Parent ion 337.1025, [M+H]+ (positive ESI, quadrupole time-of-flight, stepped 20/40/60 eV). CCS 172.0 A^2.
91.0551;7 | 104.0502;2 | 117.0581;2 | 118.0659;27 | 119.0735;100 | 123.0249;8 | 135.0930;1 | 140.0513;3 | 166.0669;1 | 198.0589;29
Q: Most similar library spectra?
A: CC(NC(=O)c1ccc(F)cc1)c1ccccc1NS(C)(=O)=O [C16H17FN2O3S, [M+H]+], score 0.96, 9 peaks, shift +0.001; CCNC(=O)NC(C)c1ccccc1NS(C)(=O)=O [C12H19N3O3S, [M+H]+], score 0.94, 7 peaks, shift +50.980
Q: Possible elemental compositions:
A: C15H16N2O7 (-1.6 ppm), C11H12F4N6O2 (-1.7 ppm), C16H17FN2O3S (+2.5 ppm), C13H19Cl2FN4O (+9.6 ppm); 94 CHNOPSFCl formulas within 10 ppm
Q: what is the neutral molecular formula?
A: C16H17FN2O3S
Q: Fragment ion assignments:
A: 140.0513 C7H7FNO+, 123.0249 C7H4FO+, 119.0735 C8H9N+
Q: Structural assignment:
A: Fc1ccccc1C(=O)NC(C)c1ccccc1NS(C)(=O)=O
